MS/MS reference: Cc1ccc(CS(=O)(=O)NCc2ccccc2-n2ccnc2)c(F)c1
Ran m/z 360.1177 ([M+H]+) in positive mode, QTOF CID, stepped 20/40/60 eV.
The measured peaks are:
>30%	123.061 [C8H8F+] 172.088 360.119 [C18H19FN3O2S+]
5-30%	103.055 157.077 296.156
